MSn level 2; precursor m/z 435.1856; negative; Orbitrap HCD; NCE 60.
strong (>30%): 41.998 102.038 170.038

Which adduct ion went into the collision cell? [M-H]-. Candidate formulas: C24H28N4O2S (-1.0 ppm), C17H33F4N2O2PS (-1.8 ppm), C15H28N6O9 (+2.5 ppm), C13H31ClF2N8O2S (-4.2 ppm), C22H27F3N4S (+4.6 ppm); 85 CHNOPSFCl formulas within 5 ppm. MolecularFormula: C24H28N4O2S. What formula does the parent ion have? C24H27N4O2S-. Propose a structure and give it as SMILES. S1CCN(c2nnc(C(Cc3ccccc3)NC(=O)c3ccc(C(C)C)cc3)o2)CC1.
